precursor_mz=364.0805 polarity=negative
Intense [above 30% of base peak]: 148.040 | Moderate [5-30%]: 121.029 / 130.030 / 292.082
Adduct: [M+Cl]-
Formula: C14H19NO8
Precursor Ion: C14H19ClNO8-
Fragments: 292.082 C14H14NO6-, 148.040 C8H6NO2-, 121.029 C7H5O2-
Rdbe: 6
Np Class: Amino acids and Peptides; Amino acid glycosides; Cyanogenic glycosides
Groups: alcohol; nitrile; glycoside
Smiles: C1(O)C(O)C(CO)OC(OC2C(=CC#N)C=CC(O)C2O)C1O
Name: Lithospermoside
Reported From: Semiaquilegia adoxoides, Purshia mexicana, among others
Instrument: Orbitrap ID-X, MSn scans merged into one pseudo-MS2
Collision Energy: stepped or merged NCE 20/30/40/60
